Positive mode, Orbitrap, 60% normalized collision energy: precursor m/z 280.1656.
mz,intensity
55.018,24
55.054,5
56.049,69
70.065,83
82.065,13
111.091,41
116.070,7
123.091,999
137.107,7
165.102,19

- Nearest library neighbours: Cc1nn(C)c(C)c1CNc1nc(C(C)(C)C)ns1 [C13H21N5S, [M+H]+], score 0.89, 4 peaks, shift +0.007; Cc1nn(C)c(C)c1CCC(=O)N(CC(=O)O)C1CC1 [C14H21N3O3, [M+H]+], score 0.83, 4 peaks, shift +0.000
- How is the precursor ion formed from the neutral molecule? [M+H]+
- Chemical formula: C14H21N3O3
- Give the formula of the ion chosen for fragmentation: C14H22N3O3+
- What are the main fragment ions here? 123.091 C7H11N2+, 111.091 C6H11N2+, 70.065 C4H8N+, 56.049 C3H6N+
- Any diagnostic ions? 70.065 = pyrrolinium (proline/pyrrolidine immonium)
- Propose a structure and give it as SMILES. Cc1c(CCC(=O)N2CCCC2C(=O)O)c(C)nn1C
